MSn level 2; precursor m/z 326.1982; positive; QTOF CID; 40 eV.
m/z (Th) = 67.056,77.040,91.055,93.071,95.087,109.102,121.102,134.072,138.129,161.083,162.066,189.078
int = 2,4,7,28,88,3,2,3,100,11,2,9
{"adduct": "[M+H]+", "candidate_formulas": "C15H32FNOS2 (0.0 ppm), C18H23N5O (+2.0 ppm), C13H29FN3O3P (-6.6 ppm), C15H29F2NO2S (+6.8 ppm), C16H33Cl2NO (-9.2 ppm); 21 CHNOPSFCl formulas within 10 ppm", "formula": "C18H23N5O", "groups": "amide, secondary amine, benzene ring", "smiles": "CC(NCC1CC=CCC1)C(=O)Nc1ccc(-n2cncn2)cc1"}
